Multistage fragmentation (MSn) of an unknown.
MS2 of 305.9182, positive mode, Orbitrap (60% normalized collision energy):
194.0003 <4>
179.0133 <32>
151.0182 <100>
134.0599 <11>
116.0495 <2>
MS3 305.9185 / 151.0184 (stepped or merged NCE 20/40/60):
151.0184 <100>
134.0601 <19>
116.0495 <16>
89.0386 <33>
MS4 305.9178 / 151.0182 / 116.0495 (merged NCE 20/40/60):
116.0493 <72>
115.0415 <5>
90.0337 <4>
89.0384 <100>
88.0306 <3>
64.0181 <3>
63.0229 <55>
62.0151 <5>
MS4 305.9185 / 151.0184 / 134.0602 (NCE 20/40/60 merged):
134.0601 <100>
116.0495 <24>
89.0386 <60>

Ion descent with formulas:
C9H6ClINO+, minus CIO gives C8H6ClN+, minus Cl gives C8H6N+
Determine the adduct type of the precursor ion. [M+H]+
Deduce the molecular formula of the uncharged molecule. C9H5ClINO
Assigned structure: c1ccc2c(Cl)cc(I)c(O)c2n1
Name: clioquinol
